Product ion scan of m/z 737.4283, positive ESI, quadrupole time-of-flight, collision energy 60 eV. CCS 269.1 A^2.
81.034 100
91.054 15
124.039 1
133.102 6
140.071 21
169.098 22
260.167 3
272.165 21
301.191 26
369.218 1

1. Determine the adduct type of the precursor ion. [2M+H]+
2. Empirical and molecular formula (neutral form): C22H28N2O3
3. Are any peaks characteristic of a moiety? 91.054 = benzyl/tropylium
4. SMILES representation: CCC(Cc1ccccc1)N(CC)C(=O)C1CC(=O)N(Cc2ccco2)C1
